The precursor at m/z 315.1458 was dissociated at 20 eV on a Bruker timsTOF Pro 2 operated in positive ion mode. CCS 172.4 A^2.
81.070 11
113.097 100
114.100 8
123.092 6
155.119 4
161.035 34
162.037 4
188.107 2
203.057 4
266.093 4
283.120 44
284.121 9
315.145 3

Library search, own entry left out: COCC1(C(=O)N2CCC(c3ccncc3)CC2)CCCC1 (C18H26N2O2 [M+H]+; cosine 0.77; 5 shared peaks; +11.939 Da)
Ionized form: [M+H]+
Formula: C16H18N4O3
Assign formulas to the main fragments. 283.120 C15H15N4O2+; 266.093 C15H12N3O2+; 203.057 C9H7N4O2+; 155.119 C8H15N2O+; 123.092 C7H11N2+; 113.097 C7H13O+; 81.070 C6H9+
List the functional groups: methoxy, benzene ring, imidazole
Top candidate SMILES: COC1(c2noc(-c3cccc4[nH]c(=O)[nH]c34)n2)CCCCC1
